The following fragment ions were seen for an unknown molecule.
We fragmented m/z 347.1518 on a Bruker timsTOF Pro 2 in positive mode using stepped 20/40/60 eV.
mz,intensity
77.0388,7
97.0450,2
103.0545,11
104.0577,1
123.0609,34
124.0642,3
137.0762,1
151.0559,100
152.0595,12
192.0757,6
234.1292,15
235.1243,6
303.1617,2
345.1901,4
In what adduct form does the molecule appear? [M+H]+. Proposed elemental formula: C17H19FN4O3. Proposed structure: Cc1cc(C(=O)N2CCC(n3cc(C(=O)O)nn3)CC2)cc(C)c1F.
